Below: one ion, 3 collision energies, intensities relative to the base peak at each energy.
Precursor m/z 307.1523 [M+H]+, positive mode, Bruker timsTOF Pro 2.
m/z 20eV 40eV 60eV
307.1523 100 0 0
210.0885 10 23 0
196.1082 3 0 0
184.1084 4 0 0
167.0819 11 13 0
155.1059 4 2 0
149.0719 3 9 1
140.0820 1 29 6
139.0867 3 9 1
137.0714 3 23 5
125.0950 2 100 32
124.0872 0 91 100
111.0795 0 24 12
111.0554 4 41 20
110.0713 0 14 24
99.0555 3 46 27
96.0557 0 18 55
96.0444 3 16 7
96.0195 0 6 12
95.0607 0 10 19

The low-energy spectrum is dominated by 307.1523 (C13H19N6O3+), the high-energy spectrum by 124.0872 (C6H10N3+).
FORMULA: C13H18N6O3
SMILES: CCn1nncc1C(=O)NC1COCC1Oc1cnn(C)c1
